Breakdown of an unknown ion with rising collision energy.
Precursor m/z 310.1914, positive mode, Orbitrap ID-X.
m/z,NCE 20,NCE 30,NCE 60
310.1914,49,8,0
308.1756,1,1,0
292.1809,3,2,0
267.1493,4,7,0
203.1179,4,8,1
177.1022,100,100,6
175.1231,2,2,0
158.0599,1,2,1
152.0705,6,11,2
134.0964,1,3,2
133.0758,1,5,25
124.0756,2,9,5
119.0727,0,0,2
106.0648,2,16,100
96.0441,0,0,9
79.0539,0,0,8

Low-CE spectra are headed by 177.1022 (C10H13N2O+); high-CE spectra are headed by 106.0648 (C7H8N+).
1. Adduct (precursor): [M+H]+
2. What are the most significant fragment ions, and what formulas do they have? 177.1022 C10H13N2O+, 133.0758 C8H9N2+, 106.0648 C7H8N+
3. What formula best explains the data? C19H23N3O
4. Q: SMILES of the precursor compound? CCc1cccnc1C(=O)N1CCN(c2cccc(C)c2)CC1
